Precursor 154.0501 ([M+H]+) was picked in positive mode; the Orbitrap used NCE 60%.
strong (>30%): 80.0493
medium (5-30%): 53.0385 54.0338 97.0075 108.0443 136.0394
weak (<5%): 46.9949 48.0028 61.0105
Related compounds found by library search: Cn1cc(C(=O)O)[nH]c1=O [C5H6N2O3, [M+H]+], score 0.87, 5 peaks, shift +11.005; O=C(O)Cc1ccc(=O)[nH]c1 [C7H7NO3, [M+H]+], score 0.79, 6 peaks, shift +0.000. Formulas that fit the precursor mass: C7H7NO3 (+1.5 ppm), C5H9F2NS (+2.9 ppm). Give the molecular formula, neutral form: C7H7NO3. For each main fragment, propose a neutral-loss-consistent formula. 136.0394 C7H6NO2+, 108.0443 C6H6NO+, 80.0493 C5H6N+. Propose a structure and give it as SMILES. Nc1c(O)cccc1C(=O)O. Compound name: 2-Amino-3-hydroxybenzoic acid. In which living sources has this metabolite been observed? Homo sapiens, Streptomyces chartreusis, Streptomyces antibioticus.
